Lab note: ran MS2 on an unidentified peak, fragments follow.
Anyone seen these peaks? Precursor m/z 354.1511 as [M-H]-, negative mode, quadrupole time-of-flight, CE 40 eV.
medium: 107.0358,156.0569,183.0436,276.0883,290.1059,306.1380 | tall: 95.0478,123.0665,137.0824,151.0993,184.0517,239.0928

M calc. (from [M-H]-): 354.1511 + 1.0073 = 355.1584 Da
Candidate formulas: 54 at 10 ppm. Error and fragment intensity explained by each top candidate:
C12H24F2N5O3P -0.3 ppm, 70%
C11H20F3N7O3 +1.1 ppm, 66%
C14H22FN7OS -1.9 ppm, 76%
C13H21N7O5 -5.7 ppm, 66%
C17H18FN7O +7.6 ppm, 80%
C17H18FN7O explains the most fragment signal, so it is taken as the formula (+7.6 ppm, 12 rings plus double bonds).
Top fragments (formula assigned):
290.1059 C16H12N5O-, loss of CH5FN2
276.0883 C15H10N5O-, loss of C2H7FN2
239.0928 C13H11N4O-, loss of C4H6FN3
184.0517 C10H6N3O-, loss of C7H11FN4
156.0569 C9H6N3-, loss of C8H11FN4O
151.0993 C7H11N4-, loss of C10H6FN3O
137.0824 C6H9N4-, loss of C11H8FN3O
123.0665 C5H7N4-, loss of C12H10FN3O
107.0358 C4H3N4-, loss of C13H14FN3O
Taken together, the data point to N-[3-(2-fluorophenyl)-1H-pyrazol-4-yl]-3,7-dimethyl-5H,6H,7H,8H-[1,2,4]triazolo[4,3-a]pyrazine-6-carboxamide (C17H18FN7O; Cc1nnc2n1CC(C(=O)Nc1c[nH]nc1-c1ccccc1F)N(C)C2).
